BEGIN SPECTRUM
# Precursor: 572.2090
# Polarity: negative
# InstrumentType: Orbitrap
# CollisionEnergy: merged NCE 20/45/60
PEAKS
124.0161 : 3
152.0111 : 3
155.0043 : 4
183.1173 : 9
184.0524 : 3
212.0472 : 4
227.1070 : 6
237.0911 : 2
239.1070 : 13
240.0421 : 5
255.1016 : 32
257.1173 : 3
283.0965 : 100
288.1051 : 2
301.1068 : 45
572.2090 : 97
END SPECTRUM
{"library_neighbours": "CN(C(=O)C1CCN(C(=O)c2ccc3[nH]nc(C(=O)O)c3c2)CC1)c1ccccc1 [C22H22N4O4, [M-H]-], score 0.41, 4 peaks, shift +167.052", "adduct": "[M-H]-", "formula": "C33H35NO6S", "smiles": "CC(C)c1ccccc1Cc1cc(C(=O)Nc2ccc(S(=O)(=O)c3ccccc3C(C)(C)C)cc2)c(O)c(O)c1O", "name": "TW-37"}
